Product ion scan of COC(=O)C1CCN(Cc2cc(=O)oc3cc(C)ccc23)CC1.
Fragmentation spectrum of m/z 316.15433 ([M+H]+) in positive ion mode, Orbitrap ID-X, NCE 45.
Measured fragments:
No.,质荷比,相对强度,归属
1,82.06502,1.000,C5H8N+
2,145.06474,0.872,C10H9O+
3,161.05971,0.615,C10H9O2+
4,284.12839,0.545,C17H18NO3+
5,256.13327,0.488,C16H18NO2+
6,113.05964,0.429,C6H9O2+
7,316.15439,0.403,C18H22NO4+
8,142.08624,0.386,C7H12NO2+
9,156.10182,0.365,C8H14NO2+
10,147.08040,0.242,C10H11O+
11,173.05989,0.215,C11H9O2+
12,175.07553,0.211,C11H11O2+
13,226.12291,0.149,C15H16NO+
14,238.12288,0.133,C16H16NO+
15,266.11783,0.131,C17H16NO2+
16,96.08070,0.125,C6H10N+
